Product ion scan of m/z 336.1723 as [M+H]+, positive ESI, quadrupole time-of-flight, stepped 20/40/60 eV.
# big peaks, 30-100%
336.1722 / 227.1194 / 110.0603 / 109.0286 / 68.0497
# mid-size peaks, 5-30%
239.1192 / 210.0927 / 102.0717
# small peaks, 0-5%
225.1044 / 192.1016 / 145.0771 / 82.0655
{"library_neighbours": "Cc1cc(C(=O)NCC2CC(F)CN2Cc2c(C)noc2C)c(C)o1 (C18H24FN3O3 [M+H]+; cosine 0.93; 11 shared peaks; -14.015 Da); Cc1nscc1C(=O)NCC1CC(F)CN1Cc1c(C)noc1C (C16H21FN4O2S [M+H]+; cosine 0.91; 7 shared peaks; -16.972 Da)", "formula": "C17H22FN3O3", "groups": "amide, tertiary amine, pyrrolidine, furan", "smiles": "Cc1noc(C)c1CN1CC(F)CC1CNC(=O)c1ccoc1C"}
